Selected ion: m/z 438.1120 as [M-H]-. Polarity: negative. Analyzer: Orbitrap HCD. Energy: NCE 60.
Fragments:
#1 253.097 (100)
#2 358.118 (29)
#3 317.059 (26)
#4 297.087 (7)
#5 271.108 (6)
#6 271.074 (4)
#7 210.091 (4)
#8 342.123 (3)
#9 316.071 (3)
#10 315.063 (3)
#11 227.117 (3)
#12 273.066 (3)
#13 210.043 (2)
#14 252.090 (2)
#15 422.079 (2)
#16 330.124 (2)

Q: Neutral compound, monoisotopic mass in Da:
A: 439.1202
Q: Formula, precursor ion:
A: C22H20N3O5S-
Q: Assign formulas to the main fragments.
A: 317.059 C15H13N2O4S-; 253.097 C15H13N2O2-
Q: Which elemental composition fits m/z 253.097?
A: C15H13N2O2-
Q: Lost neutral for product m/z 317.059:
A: C7H7NO
Q: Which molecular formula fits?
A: C22H21N3O5S
Q: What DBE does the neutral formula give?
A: 14
Q: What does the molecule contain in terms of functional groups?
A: lactam; methoxy; aniline nitrogen; sulfonamide; benzene ring; pyridine
Q: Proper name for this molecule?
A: N-(2-methoxyphenyl)-10-oxo-11-propyl-10,11-dihydropyrido[3,2-b][1,4]benzoxazepine-8-sulfonamide
Q: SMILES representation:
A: CCCN1C(=O)c2cc(S(=O)(=O)Nc3ccccc3OC)ccc2Oc2cccnc21
